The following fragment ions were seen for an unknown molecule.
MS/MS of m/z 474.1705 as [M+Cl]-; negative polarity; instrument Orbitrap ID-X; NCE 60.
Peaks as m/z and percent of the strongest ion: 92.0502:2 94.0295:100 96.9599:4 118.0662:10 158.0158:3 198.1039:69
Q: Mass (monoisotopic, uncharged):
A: 439.2008
Q: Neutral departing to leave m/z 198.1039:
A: C14H13ClN2O2
Q: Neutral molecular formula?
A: C26H25N5O2
Q: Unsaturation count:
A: 17
Q: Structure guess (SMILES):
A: O=C(Nc1cc(C2CC2)nn1-c1ccccc1)NC(Cn1ccccc1=O)c1ccccc1
Q: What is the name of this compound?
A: 3-(3-cyclopropyl-1-phenyl-1H-pyrazol-5-yl)-1-[2-(2-oxo-1,2-dihydropyridin-1-yl)-1-phenylethyl]urea
